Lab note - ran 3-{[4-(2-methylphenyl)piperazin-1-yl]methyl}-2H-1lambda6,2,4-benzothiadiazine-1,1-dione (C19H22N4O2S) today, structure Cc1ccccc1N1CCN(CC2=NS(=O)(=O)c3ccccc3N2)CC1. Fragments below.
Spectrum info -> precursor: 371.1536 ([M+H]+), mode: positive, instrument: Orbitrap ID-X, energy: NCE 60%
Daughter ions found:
strong (>30%) | 70.0650 [C4H8N+], 146.0965 [C10H12N+]
medium (5-30%) | 42.0338 [C2H4N+], 118.0651 [C8H8N+], 131.0730 [C9H9N+], 174.1155 [C11H14N2+], 189.1388 [C12H17N2+], 197.1077 [C13H13N2+]
